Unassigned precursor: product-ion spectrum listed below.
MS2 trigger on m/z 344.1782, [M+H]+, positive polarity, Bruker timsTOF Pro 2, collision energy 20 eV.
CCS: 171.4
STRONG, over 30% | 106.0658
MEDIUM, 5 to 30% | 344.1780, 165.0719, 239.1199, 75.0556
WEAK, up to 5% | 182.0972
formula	C19H22FN3O2
smiles	CN(CCc1ccncc1)C(=O)NC1CCCOc2c(F)cccc21
name	1-(9-fluoro-2,3,4,5-tetrahydro-1-benzoxepin-5-yl)-3-methyl-3-[2-(pyridin-4-yl)ethyl]urea
